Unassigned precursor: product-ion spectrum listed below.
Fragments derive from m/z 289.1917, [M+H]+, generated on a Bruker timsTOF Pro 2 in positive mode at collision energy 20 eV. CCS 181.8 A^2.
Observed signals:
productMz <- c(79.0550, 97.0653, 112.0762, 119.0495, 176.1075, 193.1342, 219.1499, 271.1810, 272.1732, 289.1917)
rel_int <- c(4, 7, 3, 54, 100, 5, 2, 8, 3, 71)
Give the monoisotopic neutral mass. 288.1838. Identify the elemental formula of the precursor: C17H25N2O2+. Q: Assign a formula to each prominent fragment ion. 271.1810 C17H23N2O+, 193.1342 C11H17N2O+, 176.1075 C11H14NO+, 119.0495 C8H7O+, 97.0653 C6H9O+. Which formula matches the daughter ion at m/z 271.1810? C17H23N2O+. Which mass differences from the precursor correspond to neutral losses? H2O (water) to 271.1810. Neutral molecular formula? C17H24N2O2. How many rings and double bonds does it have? 7. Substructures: amide; secondary amine; benzene ring. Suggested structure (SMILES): CCCNC(=O)c1cccc(CNC2CC3CCC2O3)c1.
